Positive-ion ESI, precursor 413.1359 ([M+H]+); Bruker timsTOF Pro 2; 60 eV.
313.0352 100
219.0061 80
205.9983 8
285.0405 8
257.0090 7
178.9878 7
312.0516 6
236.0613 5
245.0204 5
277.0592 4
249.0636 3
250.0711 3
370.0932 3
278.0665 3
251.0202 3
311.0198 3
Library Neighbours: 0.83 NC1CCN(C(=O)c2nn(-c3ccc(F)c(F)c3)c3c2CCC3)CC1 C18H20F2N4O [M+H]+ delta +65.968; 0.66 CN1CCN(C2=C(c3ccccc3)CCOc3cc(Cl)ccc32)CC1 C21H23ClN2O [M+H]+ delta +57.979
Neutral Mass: 412.1278
Formula: C19H20ClF3N4O
Precursor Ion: C19H21ClF3N4O+
Fragments: 313.0352 C14H9ClF3N2O+; 312.0516 C14H10ClF3N3+; 285.0405 C13H9ClF3N2+; 257.0090 C11H5ClF3N2+; 178.9878 C7H3ClF3+
Smiles: CN1CCN(C(=O)c2nn(-c3cc(C(F)(F)F)ccc3Cl)c3c2CCC3)CC1
